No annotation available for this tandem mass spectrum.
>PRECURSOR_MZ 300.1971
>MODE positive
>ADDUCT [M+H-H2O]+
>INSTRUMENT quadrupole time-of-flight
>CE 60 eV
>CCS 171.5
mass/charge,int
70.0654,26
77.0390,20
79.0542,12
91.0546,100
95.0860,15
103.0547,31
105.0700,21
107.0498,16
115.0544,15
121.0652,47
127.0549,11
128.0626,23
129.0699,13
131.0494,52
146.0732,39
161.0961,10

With [M+H-H2O]+ as the ion type, we get M = 300.1971 + 17.0033 = 317.2004.
13 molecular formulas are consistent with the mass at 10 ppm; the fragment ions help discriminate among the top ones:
C12H27N7OS +1.9 ppm, 61%
C19H27NO3 +4.1 ppm, 100%
C14H28ClN5O +6.8 ppm, 79%
C13H28N5O2P +7.3 ppm, 80%
C12H24FN7O2 +8.9 ppm, 80%
best_formula=C19H27NO3 ppm_error=+4.1 rdbe=7
Peak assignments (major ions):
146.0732 C10H10O+, loss of C9H16NO
131.0494 C9H7O+, loss of C10H19NO
121.0652 C8H9O+, loss of C11H17NO
103.0547 C8H7+, loss of C11H19NO2
91.0546 C7H7+, loss of C12H19NO2; benzyl/tropylium
Cleavage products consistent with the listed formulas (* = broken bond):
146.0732 *CCC(*)c1ccccc1OC
131.0494 *CC(*)c1ccccc1OC
121.0652 *C(*)c1ccccc1OC
Identity: 2-(1-hydroxycyclohexyl)-1-[2-(2-methoxyphenyl)pyrrolidin-1-yl]ethan-1-one, C19H27NO3, structure c1cccc(C2CCCN2C(=O)CC2(O)CCCCC2)c1OC.
